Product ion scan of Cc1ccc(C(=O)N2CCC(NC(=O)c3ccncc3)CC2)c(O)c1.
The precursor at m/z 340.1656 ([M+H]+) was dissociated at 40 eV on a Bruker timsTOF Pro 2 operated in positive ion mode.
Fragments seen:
77.039   4
79.055   2
80.050   4
82.066   14
84.081   18
107.049   7
123.056   6
135.045   100
189.102   3
206.130   24
Ion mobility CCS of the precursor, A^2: 181.7
